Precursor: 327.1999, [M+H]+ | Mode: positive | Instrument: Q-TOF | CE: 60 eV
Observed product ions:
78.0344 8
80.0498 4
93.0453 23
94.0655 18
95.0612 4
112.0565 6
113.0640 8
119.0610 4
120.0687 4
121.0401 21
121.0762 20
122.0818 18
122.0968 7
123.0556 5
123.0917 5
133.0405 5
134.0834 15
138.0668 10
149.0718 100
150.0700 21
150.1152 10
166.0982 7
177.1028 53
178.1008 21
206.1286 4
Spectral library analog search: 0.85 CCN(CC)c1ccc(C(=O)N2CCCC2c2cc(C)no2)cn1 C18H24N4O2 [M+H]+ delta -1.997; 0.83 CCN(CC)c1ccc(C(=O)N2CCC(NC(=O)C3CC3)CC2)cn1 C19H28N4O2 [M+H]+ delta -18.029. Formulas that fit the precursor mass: C16H24F2N4O (+2.5 ppm), C18H30O3S (+3.2 ppm), C14H30O8 (-4.4 ppm), C17H33Cl2F (-5.2 ppm), C11H27FN6O2S (+8.0 ppm); 25 CHNOPSFCl formulas within 10 ppm. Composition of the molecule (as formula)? C16H24F2N4O. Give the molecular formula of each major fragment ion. 177.1028 C10H13N2O+, 149.0718 C8H9N2O+, 121.0401 C6H5N2O+. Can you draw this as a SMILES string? CCN(CC)c1ccc(C(=O)NCC2CCNCC2(F)F)cn1.
